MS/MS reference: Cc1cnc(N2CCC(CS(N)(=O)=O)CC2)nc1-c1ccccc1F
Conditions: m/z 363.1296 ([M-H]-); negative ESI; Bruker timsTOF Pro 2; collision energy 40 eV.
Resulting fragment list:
# STRONG (over 30%)
78.973 [HNO2S-]	79.982 [H2NO2S-]
# MEDIUM (5 to 30%)
363.132 [C17H20FN4O2S-]
# WEAK (up to 5%)
61.971 [NOS-]
